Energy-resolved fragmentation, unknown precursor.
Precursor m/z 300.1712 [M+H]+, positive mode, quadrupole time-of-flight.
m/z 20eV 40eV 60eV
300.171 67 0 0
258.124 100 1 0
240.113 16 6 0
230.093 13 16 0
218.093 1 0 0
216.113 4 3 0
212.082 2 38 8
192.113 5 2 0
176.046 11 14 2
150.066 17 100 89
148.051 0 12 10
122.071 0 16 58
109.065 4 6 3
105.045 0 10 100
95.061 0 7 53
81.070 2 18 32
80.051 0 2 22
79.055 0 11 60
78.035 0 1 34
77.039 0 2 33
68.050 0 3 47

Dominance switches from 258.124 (C14H16N3O2+) to 105.045 (C6H5N2+) across the collision energy range.
{"formula": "C17H21N3O2", "smiles": "CC(C)n1nc(-c2ccco2)cc1NC(=O)C1CC12CCC2"}
